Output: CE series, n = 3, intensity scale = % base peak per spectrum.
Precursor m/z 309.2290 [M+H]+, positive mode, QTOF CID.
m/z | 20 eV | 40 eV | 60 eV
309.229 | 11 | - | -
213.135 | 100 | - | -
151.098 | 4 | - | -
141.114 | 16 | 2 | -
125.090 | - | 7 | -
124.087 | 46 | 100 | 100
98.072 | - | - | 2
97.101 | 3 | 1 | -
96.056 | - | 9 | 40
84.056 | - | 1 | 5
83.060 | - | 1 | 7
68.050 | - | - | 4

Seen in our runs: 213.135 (C9H17N4O2+) tops the low-energy scan, 124.087 (C6H10N3+) tops the high-energy scan.
fragments: 213.135 C9H17N4O2+, 141.114 C6H13N4+, 124.087 C6H10N3+, 96.056 C4H6N3+
formula: C16H28N4O2
name: 2-(cycloheptyloxy)-N-[1-(3-methyl-1H-1,2,4-triazol-5-yl)propyl]propanamide
smiles: CCC(NC(=O)C(C)OC1CCCCCC1)c1nc(C)n[nH]1
